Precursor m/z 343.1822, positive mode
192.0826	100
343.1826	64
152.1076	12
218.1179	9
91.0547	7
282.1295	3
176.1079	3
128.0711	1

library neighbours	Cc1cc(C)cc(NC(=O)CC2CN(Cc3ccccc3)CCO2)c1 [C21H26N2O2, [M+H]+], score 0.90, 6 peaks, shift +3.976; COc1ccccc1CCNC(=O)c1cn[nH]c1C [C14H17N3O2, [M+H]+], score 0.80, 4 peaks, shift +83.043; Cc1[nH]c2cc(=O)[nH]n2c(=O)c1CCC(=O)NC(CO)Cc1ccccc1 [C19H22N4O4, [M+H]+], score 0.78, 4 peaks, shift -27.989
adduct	[M+H]+
formula	C20H23FN2O2
precursor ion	C20H24FN2O2+
diagnostic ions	91.0547 = benzyl/tropylium
smiles	Cc1ccc(F)cc1NC(=O)CC1CN(Cc2ccccc2)CCO1
instrument	Bruker timsTOF Pro 2
collision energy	20 eV
ccs	190.0
